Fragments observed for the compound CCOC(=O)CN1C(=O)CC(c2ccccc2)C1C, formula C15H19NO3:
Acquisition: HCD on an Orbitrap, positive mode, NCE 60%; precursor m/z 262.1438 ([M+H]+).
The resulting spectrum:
msms = [(56.0494,0.63),(91.0541,0.47),(105.0698,0.17),(115.0542,0.07),(117.0698,0.47),(128.0619,0.16),(129.0698,0.16),(131.0490,0.05),(131.0854,1.00),(133.0647,0.04),(134.0964,0.06),(141.0698,0.15),(143.0855,0.27),(144.0569,0.09),(145.0647,0.11),(146.0963,0.08),(159.0804,0.49),(160.1121,0.11),(170.0965,0.08),(188.1070,0.12)]
